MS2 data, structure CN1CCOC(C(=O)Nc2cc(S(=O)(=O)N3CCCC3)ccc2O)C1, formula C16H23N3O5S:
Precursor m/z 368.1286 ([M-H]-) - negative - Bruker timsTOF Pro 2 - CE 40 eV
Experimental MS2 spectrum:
• 107.038 → 11 [C6H5NO-],
• 123.033 → 13,
• 171.000 → 27 [C6H5NO3S-],
• 234.101 → 100,
• 241.065 → 69 [C10H13N2O3S-],
• 250.097 → 7,
• 368.129 → 13 [C16H22N3O5S-]
CCS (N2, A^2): 192.9
